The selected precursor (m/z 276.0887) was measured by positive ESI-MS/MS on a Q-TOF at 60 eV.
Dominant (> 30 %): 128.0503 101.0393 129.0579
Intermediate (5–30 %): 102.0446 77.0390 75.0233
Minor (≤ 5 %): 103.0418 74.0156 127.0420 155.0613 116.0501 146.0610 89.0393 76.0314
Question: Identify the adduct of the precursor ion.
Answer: [M+H]+
Question: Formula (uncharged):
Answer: C15H9N5O
Question: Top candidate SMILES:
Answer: c12ccccc1cncc2-c1nc(-c2cnccn2)no1
